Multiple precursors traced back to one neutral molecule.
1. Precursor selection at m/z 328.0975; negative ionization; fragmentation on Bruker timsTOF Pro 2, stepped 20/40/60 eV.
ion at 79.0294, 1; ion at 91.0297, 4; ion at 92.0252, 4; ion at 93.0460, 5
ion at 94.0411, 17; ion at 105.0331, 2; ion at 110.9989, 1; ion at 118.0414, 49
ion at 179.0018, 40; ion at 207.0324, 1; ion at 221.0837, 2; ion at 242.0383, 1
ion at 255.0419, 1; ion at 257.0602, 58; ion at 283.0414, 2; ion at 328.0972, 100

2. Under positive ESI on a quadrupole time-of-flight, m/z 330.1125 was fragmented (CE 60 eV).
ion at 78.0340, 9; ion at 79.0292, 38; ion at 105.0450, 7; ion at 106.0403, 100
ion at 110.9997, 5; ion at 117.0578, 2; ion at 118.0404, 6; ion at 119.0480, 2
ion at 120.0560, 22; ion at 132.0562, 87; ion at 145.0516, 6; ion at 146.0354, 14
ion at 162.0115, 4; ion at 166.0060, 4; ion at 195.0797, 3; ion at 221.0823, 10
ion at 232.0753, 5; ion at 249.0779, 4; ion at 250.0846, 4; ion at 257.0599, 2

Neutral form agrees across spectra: 329.1048 from 328.0975 as [M-H]-; 329.1052 from 330.1125 as [M+H]+.
Q: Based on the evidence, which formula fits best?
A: C16H16ClN5O
Q: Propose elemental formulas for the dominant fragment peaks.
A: from the [M+H]+ precursor, 221.0823 C13H9N4+, 145.0516 C7H5N4+, 132.0562 C7H6N3+, 120.0560 C6H6N3+, 118.0404 C6H4N3+
Q: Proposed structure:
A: CCNC(=O)c1cc(Cl)ccc1NCc1cn2cccnc2n1
